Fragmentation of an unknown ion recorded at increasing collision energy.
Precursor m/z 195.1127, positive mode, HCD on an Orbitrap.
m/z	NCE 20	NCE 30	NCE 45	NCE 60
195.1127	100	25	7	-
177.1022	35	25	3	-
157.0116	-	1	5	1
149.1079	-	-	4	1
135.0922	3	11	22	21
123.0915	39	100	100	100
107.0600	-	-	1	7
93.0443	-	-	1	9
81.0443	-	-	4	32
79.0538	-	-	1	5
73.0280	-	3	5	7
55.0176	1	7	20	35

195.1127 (C10H15N2O2+) is most intense at low collision energy but is overtaken by 123.0915 (C7H11N2+) at high collision energy.
Ion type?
[M+H]+
Formula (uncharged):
C10H14N2O2
Putative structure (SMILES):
n1cc2c(n1CCC(=O)O)CCCC2
